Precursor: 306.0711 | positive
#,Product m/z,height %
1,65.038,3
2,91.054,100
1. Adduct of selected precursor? [M+H]+
2. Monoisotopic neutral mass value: 305.0641
3. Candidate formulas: C14H9F6N (-0.3 ppm), C6H14ClF2N7OS (+0.4 ppm), C16H16ClNOS (-0.9 ppm), C8H11F4N3O5 (+1.1 ppm); 26 CHNOPSFCl formulas within 5 ppm
4. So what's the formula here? C16H16ClNOS
5. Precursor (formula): C16H17ClNOS+
6. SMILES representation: CN(Cc1ccccc1)C(=O)CSc1ccc(Cl)cc1
7. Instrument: Orbitrap ID-X
8. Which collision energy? NCE 60
